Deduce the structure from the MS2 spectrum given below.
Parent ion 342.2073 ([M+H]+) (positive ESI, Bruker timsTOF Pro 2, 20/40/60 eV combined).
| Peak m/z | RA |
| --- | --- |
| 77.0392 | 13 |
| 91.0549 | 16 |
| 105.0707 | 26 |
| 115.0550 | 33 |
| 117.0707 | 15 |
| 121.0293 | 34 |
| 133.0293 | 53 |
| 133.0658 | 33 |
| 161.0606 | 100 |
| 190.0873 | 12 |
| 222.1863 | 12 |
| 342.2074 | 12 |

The [M+H]+ assignment implies a neutral mass of 342.2073 - 1.0073 = 341.2000 Da.
Accurate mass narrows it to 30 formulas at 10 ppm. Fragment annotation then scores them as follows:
C21H27NO3 +2.7 ppm, 100%
C15H28N5O2P +5.7 ppm, 100%
C14H24FN7O2 +7.2 ppm, 100%
Result: C21H27NO3 (+2.7 ppm, RDBE 9). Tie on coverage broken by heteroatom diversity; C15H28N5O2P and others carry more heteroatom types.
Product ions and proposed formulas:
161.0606 C10H9O2+, loss of C11H19NO
133.0658 C9H9O+, loss of C12H19NO2
133.0293 C8H5O2+, loss of C13H23NO
121.0293 C7H5O2+, loss of C14H23NO
117.0707 C9H9+, loss of C12H19NO3
115.0550 C9H7+, loss of C12H21NO3
105.0707 C8H9+, loss of C13H19NO3
91.0549 C7H7+, loss of C14H21NO3
77.0392 C6H5+, loss of C15H23NO3; phenyl
Putative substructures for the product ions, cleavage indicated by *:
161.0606 *C(=O)c1ccccc1OC1CC1
133.0658 *c1ccccc1OC1CC1
121.0293 *Oc1ccccc1C(*)=O
77.0392 *c1ccccc1*
Annotated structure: 2-(2-cyclopropoxybenzoyl)-1-(oxan-4-yl)-2-azaspiro[3.3]heptane (C21H27NO3), O=C(c1ccccc1OC1CC1)N1CC2(CCC2)C1C1CCOCC1
